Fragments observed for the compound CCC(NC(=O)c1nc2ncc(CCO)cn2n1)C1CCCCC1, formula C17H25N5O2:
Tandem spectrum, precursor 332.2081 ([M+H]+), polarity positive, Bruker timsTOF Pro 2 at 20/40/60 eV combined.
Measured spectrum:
Strong [over 30%]: [191.0568 [C8H7N4O2+], 208.0834 [C8H10N5O2+], 332.2086 [C17H26N5O2+]]
Medium [5 to 30%]: [173.0467 [C8H5N4O+], 209.0675]
Weak [up to 5%]: [78.0342 [C5H4N+], 83.0865 [C6H11+], 132.0438, 160.0384, 190.0731 [C8H8N5O+]]
